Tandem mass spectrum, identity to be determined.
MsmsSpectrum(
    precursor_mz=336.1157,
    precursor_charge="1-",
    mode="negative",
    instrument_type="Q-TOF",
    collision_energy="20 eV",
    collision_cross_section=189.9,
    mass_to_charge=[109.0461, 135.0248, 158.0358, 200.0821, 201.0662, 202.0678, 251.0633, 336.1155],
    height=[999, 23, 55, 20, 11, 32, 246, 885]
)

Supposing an [M-H]- ion, M works out to 336.1157 + 1.0073 = 337.1230 Da.
Filtering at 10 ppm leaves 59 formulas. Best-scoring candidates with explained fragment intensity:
C19H16FN3O2 +1.0 ppm, 100%
C12H16FN9S -1.1 ppm, 100%
C16H17F2N3O3 -2.4 ppm, 100%
Fragment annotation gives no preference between C19H16FN3O2 and C12H16FN9S; C19H16FN3O2 is the formula (+1.0 ppm, RDBE 13).
MS2 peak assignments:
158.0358 C8H4N3O-, loss of C11H11FO
109.0461 C7H6F-, loss of C12H9N3O2
The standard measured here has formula C19H16FN3O2 and structure O=C(Cc1cccc(F)c1)Nc1cccc(-c2noc(C3CC3)n2)c1.
